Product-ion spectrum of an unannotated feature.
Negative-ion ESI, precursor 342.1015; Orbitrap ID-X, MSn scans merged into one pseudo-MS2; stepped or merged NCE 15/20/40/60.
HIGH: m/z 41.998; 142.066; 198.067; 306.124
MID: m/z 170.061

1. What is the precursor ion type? [M+Cl]-
2. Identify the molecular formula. C18H17N3O2
3. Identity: benzyl 2-(2-methyl-4-quinolinyl)hydrazinecarboxylate
4. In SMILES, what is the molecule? Cc1cc(NNC(=O)OCc2ccccc2)c2ccccc2n1
